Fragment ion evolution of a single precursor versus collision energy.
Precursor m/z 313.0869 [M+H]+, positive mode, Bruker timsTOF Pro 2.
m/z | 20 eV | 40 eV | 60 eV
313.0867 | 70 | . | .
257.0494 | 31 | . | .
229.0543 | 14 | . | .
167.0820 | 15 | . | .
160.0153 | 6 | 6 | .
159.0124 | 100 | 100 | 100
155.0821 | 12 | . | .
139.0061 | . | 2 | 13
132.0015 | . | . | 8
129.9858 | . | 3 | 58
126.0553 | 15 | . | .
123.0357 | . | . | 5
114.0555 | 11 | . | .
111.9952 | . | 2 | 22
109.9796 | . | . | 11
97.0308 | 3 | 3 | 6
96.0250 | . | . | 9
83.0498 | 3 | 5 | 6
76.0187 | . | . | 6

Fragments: 229.0543 C10H11ClFN2O+; 167.0820 C8H11N2O2+; 159.0124 C6H5ClFN2+; 155.0821 C7H11N2O2+; 139.0061 C6H4ClN2+; 129.9858 C5H2ClFN+; 126.0553 C6H8NO2+; 111.9952 C5H3ClN+
Formula: C13H14ClFN4O2
Smiles: Cc1noc(C2OCCC2CNc2ncc(Cl)cc2F)n1
